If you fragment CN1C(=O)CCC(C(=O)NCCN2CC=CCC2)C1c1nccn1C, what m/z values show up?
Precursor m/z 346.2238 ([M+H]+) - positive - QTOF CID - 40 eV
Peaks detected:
83.061:19[C4H7N2+] 95.061:20[C5H7N2+] 99.056:29[C4H7N2O+] 110.097:30[C7H12N+] 121.077:18[C7H9N2+] 124.088:45[C6H10N3+] 133.077:9[C8H9N2+] 135.093:21[C8H11N2+] 138.056:23[C7H8NO2+] 139.088:10[C7H11N2O+] 140.072:9[C7H10NO2+] 153.103:22[C8H13N2O+] 161.073:17[C9H9N2O+] 163.088:100[C9H11N2O+] 181.098:79[C9H13N2O2+] 189.067:32[C10H9N2O2+] 194.130:29[C10H16N3O+] 204.114:18[C11H14N3O+] 220.109:50[C11H14N3O2+] 232.109:52[C12H14N3O2+]
